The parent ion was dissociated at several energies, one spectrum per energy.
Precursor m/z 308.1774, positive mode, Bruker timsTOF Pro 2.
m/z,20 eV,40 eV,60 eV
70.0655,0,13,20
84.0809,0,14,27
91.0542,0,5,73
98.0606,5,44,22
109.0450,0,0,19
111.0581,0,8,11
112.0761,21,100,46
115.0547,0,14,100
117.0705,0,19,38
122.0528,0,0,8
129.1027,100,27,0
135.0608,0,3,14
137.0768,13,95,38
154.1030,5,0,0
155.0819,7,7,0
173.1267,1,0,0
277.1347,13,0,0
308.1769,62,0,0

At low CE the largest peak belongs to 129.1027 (C6H13N2O+); by high CE, 115.0547 (C9H7+) is largest.
1. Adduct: [M+H]+
2. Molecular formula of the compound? C16H22FN3O2
3. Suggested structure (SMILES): Cc1cc(F)ccc1CCNC(=O)NC1CCC(=O)N(C)C1
